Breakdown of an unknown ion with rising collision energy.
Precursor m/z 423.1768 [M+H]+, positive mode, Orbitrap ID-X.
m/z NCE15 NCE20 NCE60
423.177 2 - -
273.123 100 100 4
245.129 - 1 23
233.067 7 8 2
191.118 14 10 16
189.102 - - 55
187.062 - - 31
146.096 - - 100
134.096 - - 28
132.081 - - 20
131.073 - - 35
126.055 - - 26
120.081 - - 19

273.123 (C15H17N2O3+) dominates at low energy and 146.096 (C10H12N+) at high energy.
FRAGMENTS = 273.123 C15H17N2O3+, 245.129 C14H17N2O2+, 191.118 C11H15N2O+, 189.102 C11H13N2O+, 187.062 C9H7N4O+, 146.096 C10H12N+, 134.096 C9H12N+, 132.081 C9H10N+
FORMULA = C21H22N6O4
SMILES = Cc1ccc(N2CCN(C(=O)CCC(=O)Nc3ccc4[nH]c(=O)[nH]c4n3)CC2=O)cc1
